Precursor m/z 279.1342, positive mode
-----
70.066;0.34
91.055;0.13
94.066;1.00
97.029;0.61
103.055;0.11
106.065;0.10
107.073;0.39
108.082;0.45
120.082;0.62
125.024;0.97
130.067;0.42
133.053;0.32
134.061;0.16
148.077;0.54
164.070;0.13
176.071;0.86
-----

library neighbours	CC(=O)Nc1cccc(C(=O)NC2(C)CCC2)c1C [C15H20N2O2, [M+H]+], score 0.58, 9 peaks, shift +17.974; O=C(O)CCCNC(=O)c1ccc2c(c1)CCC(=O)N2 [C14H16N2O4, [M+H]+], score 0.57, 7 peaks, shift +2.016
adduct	[M+H]+
candidate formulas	C14H18N2O4 (+1.0 ppm), C11H19FN2O5 (-3.2 ppm), C9H18F4N2O3 (+5.6 ppm), C13H21F2O2P (+7.9 ppm); 19 CHNOPSFCl formulas within 10 ppm
formula	C14H18N2O4
fragments	176.071 C10H10NO2+; 125.024 C6H5O3+; 120.082 C8H10N+; 97.029 C5H5O2+; 94.066 C6H8N+
smiles	O=C(CN(Cc1cc(=O)c(O)co1)C1CC1)NC1CC1
instrument	Bruker timsTOF Pro 2
collision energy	40 eV
ccs	165.4
